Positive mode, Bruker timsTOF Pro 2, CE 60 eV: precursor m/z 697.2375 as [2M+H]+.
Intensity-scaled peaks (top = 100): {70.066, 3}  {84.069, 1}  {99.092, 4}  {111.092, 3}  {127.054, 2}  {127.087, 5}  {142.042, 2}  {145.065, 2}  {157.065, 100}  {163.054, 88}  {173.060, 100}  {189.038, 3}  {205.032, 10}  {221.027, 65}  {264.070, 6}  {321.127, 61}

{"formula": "C17H20N2O4S", "smiles": "CCC1C(=O)NCCN1S(=O)(=O)c1ccc(OC)c2ccccc12"}
